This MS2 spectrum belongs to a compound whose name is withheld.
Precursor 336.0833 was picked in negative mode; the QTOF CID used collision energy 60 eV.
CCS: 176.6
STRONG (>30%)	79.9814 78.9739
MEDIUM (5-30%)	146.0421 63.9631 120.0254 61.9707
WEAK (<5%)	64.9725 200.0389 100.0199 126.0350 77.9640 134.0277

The [M-H]- assignment implies a neutral mass of 336.0833 + 1.0073 = 337.0906 Da.
Mass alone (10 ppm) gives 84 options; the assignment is C15H16FN3O3S, error +2.8 ppm, RDBE 9.
The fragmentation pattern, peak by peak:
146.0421 C9H5FN-, loss of C6H10N2O3S
79.9814 H2NO2S-, loss of C15H13FN2O
78.9739 HNO2S-, loss of C15H14FN2O
63.9631 O2S-, loss of C15H15FN3O
61.9707 NOS-, loss of C15H15FN2O2
All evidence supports C15H16FN3O3S with the connectivity NS(=O)(=O)CC1CCN(C(=O)c2ccc(F)c3ccncc23)C1.
